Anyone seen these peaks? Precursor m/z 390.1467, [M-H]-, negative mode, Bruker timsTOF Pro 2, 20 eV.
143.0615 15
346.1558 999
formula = C22H21N3O4
fragments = 346.1558 C21H20N3O2-
smiles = CC1(c2ccccc2)CN(C(=O)c2cc(C(=O)O)nn2-c2ccccc2)CCO1
